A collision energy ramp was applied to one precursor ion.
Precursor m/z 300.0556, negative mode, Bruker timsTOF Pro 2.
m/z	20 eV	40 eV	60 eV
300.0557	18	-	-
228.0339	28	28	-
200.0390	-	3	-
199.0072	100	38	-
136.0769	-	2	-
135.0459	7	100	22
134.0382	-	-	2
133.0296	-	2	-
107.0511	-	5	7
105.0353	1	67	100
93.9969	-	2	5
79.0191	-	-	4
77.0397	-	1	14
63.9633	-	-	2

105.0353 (C7H5O-) becomes the base peak at high energy, while 199.0072 (C8H7O4S-) holds that role at low energy.
- So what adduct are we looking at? [M-H]-
- Anyone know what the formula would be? C12H15NO6S
- SMILES: Cc1cc2c(cc1S(=O)(=O)N(C)C(C)C(=O)O)OCO2
- Title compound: 2-(N-methyl-6-methyl-1,3-dioxaindane-5-sulfonamido)propanoic acid
